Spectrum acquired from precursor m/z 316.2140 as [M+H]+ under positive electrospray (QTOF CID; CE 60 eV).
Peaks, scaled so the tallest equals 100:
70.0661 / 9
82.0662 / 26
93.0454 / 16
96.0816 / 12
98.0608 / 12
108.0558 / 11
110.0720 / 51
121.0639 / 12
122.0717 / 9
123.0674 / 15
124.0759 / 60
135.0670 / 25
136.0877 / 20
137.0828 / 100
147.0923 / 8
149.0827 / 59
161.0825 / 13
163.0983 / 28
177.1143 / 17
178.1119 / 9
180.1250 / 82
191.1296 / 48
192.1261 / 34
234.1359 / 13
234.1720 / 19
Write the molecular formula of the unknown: C17H25N5O. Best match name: 6-(4-cyclobutanecarbonylpiperazin-1-yl)-N-(cyclopropylmethyl)pyrimidin-4-amine. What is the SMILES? C1(C(=O)N2CCN(c3cc(NCC4CC4)ncn3)CC2)CCC1.
